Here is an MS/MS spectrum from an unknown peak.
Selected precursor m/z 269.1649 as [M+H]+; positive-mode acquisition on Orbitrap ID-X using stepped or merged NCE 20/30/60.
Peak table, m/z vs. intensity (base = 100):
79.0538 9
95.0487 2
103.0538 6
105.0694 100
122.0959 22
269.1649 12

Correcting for [M+H]+, the parent compound comes out at 269.1649 - 1.0073 = 268.1576 Da.
5 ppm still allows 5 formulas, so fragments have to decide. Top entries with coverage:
C17H20N2O +0.2 ppm, 100%
C9H22ClFN6 -0.8 ppm, 0%
C7H18F2N8O +1.7 ppm, 92%
C14H21FN2O2 -4.0 ppm, 100%
Coverage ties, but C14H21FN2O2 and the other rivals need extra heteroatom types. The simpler C17H20N2O is right (+0.2 ppm; RDBE 9).
Fragment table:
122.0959 C8H12N+, loss of C9H9NO
105.0694 C8H9+, loss of C9H12N2O
103.0538 C8H7+, loss of C9H14N2O
79.0538 C6H7+, loss of C11H14N2O
Compound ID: 1,3-Diphenethylurea; molecular formula C17H20N2O; SMILES c1ccc(CCNC(=O)NCCc2ccccc2)cc1
Chemical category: Benzenoids > Benzene and substituted derivatives
